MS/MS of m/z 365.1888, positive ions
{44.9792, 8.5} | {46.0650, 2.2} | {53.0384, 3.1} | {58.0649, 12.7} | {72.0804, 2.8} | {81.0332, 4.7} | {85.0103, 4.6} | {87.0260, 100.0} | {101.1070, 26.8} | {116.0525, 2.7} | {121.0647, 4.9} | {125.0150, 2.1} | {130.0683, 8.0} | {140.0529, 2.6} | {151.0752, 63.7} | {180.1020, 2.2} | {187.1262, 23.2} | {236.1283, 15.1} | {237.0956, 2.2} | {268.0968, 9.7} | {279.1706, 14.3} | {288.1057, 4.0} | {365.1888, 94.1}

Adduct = [M+H]+
Formula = C19H28N2O3S
Smiles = COc1ccc(CC(=O)N2CCCN(C3CCSC3)CC2)cc1OC
Instrument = Orbitrap ID-X
Collision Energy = merged NCE 20/30/45/60
